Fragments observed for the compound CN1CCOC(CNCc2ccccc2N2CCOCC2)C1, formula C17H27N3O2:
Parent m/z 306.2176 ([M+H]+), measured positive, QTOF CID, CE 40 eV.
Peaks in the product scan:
INTENSE (> 30 %): 176.108 [C11H14NO+] / 146.097 [C10H12N+] / 148.113 [C10H14N+]. MODERATE (5–30 %): 118.066 [C8H8N+] / 120.082 [C8H10N+] / 131.074 [C9H9N+] / 133.089 [C9H11N+] / 132.081 [C9H10N+] / 134.097 [C9H12N+] / 117.059 [C8H7N+]. FAINT (≤ 5 %): 91.055 [C7H7+] / 130.066 [C9H8N+] / 158.097 [C11H12N+].
